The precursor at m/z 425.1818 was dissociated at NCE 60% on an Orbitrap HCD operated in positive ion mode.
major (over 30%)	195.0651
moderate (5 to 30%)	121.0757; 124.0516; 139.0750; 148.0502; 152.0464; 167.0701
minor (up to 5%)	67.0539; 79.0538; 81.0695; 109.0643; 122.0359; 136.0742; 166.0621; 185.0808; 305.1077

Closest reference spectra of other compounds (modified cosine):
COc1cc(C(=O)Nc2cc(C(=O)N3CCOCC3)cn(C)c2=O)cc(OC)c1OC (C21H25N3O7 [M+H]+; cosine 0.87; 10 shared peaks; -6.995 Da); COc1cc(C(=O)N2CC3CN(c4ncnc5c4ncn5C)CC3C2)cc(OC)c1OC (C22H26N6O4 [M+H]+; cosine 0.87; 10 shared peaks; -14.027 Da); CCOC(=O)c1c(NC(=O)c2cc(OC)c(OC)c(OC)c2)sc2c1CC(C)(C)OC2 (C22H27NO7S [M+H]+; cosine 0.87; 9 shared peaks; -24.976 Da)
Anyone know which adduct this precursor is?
[M+H]+
Possible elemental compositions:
C22H24N4O5 (-0.3 ppm), C12H30F2N6O4S2 (+1.7 ppm), C15H21FN10O4 (+3.3 ppm); 80 CHNOPSFCl formulas within 5 ppm
Determine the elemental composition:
C22H24N4O5
What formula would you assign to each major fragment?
195.0651 C10H11O4+, 167.0701 C9H11O3+, 148.0502 C7H6N3O+, 139.0750 C8H11O2+, 109.0643 C7H9O+
